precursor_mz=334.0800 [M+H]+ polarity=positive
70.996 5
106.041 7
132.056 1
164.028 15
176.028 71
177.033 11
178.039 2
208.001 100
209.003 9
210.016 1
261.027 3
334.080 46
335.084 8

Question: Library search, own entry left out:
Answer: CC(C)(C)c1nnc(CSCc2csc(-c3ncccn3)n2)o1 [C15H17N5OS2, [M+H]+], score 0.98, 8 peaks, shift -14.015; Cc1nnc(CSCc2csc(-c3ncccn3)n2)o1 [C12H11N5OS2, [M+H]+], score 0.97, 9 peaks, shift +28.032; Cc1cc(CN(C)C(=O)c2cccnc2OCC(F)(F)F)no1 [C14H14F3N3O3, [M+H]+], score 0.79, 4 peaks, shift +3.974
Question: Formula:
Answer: C14H15N5OS2
Question: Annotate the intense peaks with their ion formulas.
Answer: 208.001 C8H6N3S2+; 176.028 C8H6N3S+; 164.028 C7H6N3S+
Question: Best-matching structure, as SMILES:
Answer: o1c(CC)nnc1C(C)SCc1csc(-c2ncccn2)n1
Question: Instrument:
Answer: Bruker timsTOF Pro 2
Question: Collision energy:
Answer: 20/40/60 eV combined
